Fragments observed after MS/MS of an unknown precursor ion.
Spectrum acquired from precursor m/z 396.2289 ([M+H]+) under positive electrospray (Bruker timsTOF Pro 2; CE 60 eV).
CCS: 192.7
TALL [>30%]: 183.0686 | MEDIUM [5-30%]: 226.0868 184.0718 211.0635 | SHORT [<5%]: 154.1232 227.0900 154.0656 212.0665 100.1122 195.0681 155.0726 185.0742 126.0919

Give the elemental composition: C23H29N3O3
Top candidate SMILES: COc1ccc(Nc2ccccc2C(=O)NCCC(=O)N2CCCCCC2)cc1
